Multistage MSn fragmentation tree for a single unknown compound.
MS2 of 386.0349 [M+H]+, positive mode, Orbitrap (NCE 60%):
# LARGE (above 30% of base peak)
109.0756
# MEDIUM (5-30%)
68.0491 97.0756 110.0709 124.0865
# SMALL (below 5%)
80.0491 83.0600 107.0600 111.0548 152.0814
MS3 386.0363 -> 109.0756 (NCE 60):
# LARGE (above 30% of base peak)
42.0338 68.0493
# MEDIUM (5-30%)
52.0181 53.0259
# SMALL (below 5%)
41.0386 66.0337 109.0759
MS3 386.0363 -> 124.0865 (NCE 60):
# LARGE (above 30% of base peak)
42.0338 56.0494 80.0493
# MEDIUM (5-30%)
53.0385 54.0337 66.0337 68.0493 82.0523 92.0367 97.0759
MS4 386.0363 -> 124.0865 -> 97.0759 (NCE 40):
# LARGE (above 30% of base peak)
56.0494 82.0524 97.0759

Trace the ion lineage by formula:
C14H17IN3O2+ -(C8H8INO2)-> C6H9N2+
C14H17IN3O2+ -(C8H7IO2)-> C6H10N3+ -(CHN)-> C5H9N2+
What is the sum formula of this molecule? C14H16IN3O2
Substance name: N-[(1,3-dimethyl-1H-pyrazol-4-yl)methyl]-2-(4-iodophenoxy)acetamide
Q: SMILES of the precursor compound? Cc1nn(C)cc1CNC(=O)COc1ccc(I)cc1
